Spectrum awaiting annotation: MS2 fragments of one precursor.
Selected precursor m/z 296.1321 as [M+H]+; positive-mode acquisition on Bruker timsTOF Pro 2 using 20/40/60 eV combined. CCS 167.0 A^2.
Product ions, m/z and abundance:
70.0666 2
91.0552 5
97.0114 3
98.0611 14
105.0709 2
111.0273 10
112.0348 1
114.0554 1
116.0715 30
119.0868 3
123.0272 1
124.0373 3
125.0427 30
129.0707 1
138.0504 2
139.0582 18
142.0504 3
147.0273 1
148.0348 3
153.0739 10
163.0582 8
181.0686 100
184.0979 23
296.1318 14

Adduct [M+H]+ -> M = 296.1321 - 1.0073 = 295.1248 Da
Accurate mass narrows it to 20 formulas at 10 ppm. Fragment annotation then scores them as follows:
C15H21NO3S +2.1 ppm, 98%
C9H22N5O2PS +5.6 ppm, 98%
C12H19F2NO5 +5.7 ppm, 74%
C13H18FN5S -6.3 ppm, 73%
C8H18FN7O2S +7.3 ppm, 97%
Rather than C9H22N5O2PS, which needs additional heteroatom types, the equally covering C15H21NO3S is selected (+2.1 ppm, RDBE 6).
Candidate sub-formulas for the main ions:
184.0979 C9H14NO3+, loss of C6H8S
181.0686 C10H13OS+, loss of C5H9NO2
139.0582 C8H11S+, loss of C7H11NO3
125.0427 C7H9S+, loss of C8H13NO3
116.0715 C5H10NO2+, loss of C10H12OS
111.0273 C6H7S+, loss of C9H15NO3
98.0611 C5H8NO+, loss of C10H14O2S
Conclusion: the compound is C(CCc1cc(C)sc1C)C(=O)N1CCC(C(=O)O)C1, formula C15H21NO3S.
